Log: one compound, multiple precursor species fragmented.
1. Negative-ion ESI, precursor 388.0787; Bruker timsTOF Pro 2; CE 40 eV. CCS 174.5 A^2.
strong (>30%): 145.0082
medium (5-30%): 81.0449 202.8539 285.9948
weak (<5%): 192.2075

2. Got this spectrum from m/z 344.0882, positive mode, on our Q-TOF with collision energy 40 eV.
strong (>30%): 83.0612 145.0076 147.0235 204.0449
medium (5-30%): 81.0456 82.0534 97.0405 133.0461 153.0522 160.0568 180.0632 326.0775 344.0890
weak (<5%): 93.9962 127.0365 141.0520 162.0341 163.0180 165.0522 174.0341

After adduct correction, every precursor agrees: 343.0805 from 388.0787 as [M+HCOO]-; 343.0809 from 344.0882 as [M+H]+.
formula: C14H15F2N3O3S
fragments: from the [M+H]+ precursor, 326.0775 C14H14F2N3O2S+; 180.0632 C10H8F2N+; 153.0522 C9H7F2+; 83.0612 C4H7N2+; 82.0534 C4H6N2+
smiles: Cn1nccc1S(=O)(=O)N1CC(O)CC1c1cc(F)ccc1F
